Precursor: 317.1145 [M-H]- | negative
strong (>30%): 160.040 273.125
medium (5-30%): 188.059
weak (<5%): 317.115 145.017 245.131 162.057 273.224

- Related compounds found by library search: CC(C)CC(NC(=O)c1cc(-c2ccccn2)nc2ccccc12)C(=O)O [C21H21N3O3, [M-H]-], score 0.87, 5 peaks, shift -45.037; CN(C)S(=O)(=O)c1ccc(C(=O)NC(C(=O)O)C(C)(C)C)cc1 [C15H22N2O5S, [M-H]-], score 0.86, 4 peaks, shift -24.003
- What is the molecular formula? C16H18N2O5
- Tentative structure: CC(C)CC(NC(=O)c1ccc2c(c1)C(=O)N(C)C2=O)C(=O)O
- Library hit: (2R)-4-methyl-2-[(2-methyl-1,3-dioxo-2,3-dihydro-1H-isoindol-5-yl)formamido]pentanoic acid
- MS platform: Bruker timsTOF Pro 2
- CE: 20/40/60 eV combined
- Collision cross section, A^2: 181.3
